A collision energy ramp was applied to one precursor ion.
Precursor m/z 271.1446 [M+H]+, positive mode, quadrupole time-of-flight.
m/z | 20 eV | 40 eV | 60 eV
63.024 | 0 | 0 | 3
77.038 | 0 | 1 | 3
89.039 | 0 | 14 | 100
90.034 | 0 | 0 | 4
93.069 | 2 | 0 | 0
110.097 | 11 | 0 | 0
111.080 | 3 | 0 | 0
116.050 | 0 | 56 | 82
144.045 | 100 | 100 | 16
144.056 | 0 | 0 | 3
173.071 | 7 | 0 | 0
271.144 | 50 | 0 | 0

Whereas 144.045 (C9H6NO+) is the most intense fragment under gentle conditions, 89.039 (C7H5+) prevails under harsh ones.
Q: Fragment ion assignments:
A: 144.045 C9H6NO+; 116.050 C8H6N+; 110.097 C7H12N+; 89.039 C7H5+
Q: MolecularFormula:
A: C16H18N2O2
Q: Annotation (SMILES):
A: Cc1ccc(C(=O)N2CC(C3CCOC3)C2)cc1C#N
Q: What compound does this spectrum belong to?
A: 2-methyl-5-[3-(oxolan-3-yl)azetidine-1-carbonyl]benzonitrile
